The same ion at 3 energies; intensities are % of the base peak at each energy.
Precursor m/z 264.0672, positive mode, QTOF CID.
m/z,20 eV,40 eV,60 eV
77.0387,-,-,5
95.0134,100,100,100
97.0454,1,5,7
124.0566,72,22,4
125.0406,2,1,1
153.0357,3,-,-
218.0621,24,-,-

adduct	[M+H]+
fragments	218.0621 C12H9FNO2+, 124.0566 C7H7FN+
formula	C13H10FNO4
smiles	c1occc1C(=O)NC(C(=O)O)c1ccccc1F
name	2-(2-fluorophenyl)-2-[(furan-3-yl)formamido]acetic acid
